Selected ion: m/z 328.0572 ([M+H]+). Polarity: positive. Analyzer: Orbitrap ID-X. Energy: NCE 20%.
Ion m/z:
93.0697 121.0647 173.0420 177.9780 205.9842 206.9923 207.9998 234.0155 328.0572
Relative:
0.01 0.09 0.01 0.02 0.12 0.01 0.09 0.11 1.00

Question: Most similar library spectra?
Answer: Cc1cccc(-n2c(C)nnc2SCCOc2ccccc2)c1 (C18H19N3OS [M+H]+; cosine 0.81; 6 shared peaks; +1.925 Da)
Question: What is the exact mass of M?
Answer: 327.0500
Question: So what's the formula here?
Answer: C16H13N3OS2
Question: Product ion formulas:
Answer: 234.0155 C10H8N3S2+, 205.9842 C8H4N3S2+, 121.0647 C8H9O+
Question: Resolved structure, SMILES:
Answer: c1ccc(OCCSc2nnc3sc4ccccc4n23)cc1
Question: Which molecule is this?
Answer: 3-[(2-phenoxyethyl)sulfanyl]-7-thia-2,4,5-triazatricyclo[6.4.0.0,2,6]dodeca-1(12),3,5,8,10-pentaene
